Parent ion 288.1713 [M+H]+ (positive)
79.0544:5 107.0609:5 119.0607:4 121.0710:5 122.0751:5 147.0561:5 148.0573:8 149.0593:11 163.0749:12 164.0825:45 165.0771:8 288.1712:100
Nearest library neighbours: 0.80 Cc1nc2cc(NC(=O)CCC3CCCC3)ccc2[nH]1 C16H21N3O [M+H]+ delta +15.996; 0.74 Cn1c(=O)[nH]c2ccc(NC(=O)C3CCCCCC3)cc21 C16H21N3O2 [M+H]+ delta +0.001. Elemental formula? C16H21N3O2. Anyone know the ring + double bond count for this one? 8. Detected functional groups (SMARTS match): amide, benzene ring, imidazole. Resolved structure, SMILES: Cn1c(=O)[nH]c2ccc(NC(=O)CCC3CCCC3)cc21. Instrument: Bruker timsTOF Pro 2. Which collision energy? stepped 20/40/60 eV. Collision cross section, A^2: 183.5.
